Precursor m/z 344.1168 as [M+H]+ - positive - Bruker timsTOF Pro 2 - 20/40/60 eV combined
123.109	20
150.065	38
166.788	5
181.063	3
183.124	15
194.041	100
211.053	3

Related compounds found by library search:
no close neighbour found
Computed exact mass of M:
343.1090
Formula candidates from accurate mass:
C15H21NO6S (+1.6 ppm), C12H23Cl2N3O4 (+8.6 ppm), C13H20F3NO4S (+8.8 ppm); 68 CHNOPSFCl formulas within 10 ppm
Write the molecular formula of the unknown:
C15H21NO6S
RDBE:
6
Functional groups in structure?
carboxylic acid; sulfonamide; benzene ring
Write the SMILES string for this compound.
Cc1cccc(S(=O)(=O)NC(C)COC2CCOC2)c1C(=O)O
